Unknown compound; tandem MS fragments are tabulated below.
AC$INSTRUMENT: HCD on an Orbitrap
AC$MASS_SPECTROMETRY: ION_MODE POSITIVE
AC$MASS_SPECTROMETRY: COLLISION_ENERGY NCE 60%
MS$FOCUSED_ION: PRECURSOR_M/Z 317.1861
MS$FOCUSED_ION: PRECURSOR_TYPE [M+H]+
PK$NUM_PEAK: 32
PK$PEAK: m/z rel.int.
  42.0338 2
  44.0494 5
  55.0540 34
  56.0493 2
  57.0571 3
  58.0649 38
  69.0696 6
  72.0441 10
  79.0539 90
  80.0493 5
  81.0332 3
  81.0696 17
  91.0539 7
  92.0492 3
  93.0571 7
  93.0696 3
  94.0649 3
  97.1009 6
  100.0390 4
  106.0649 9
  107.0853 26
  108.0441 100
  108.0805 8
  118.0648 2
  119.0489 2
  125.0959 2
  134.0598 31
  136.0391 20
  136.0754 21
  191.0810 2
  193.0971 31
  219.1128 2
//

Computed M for [M+H]+: 317.1861 - 1.0073 = 316.1788
Got 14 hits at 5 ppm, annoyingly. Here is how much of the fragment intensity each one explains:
C18H24N2O3 +0.4 ppm, 100%
C11H24N8OS -1.8 ppm, 95%
C13H25ClN6O +3.1 ppm, 88%
C15H25FN2O4 -3.2 ppm, 82%
C12H25N6O2P +3.7 ppm, 99%
Tied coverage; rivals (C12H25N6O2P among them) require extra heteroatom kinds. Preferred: C18H24N2O3, +0.4 ppm, RDBE 8.
Taking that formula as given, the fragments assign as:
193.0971 C10H13N2O2+, loss of C8H12O
136.0754 C8H10NO+, loss of C10H15NO2
136.0391 C7H6NO2+, loss of C11H19NO
134.0598 C8H8NO+, loss of C10H17NO2
108.0441 C6H6NO+, loss of C12H19NO2
107.0853 C8H11+, loss of C10H14N2O3
79.0539 C6H7+, loss of C12H18N2O3
58.0649 C3H8N+, loss of C15H17NO3
55.0540 C4H7+, loss of C14H18N2O3
Confirmed: C1CCCC1CCC(=O)Nc1ccc2c(c1)C(=O)N(C)CCO2 (C18H24N2O3).
